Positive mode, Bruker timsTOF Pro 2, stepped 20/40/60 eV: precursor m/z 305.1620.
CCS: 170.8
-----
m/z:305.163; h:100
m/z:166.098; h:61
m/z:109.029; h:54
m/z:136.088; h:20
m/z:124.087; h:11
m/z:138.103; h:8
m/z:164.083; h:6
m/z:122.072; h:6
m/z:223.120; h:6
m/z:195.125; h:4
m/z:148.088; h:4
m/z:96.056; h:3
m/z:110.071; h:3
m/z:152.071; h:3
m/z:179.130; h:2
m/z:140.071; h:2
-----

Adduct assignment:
[M+H]+
Which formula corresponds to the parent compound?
C15H20N4O3
Identify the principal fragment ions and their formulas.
166.098 C8H12N3O+, 138.103 C7H12N3+, 136.088 C7H10N3+, 124.087 C6H10N3+, 109.029 C6H5O2+
In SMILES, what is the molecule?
Cc1n[nH]c(C2CCOC2CN(C)C(=O)c2occc2C)n1
Molecule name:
N,3-dimethyl-N-{[(2S,3S)-3-(3-methyl-1H-1,2,4-triazol-5-yl)oxolan-2-yl]methyl}furan-2-carboxamide
